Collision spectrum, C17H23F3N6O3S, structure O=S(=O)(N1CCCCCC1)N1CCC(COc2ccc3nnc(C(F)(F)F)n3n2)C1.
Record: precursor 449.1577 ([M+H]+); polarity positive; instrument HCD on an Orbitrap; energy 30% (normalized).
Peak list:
strong (>30%): 245.132
medium (5-30%): 162.059 191.085
weak (<5%): 82.065 84.081 98.096 205.033 449.159
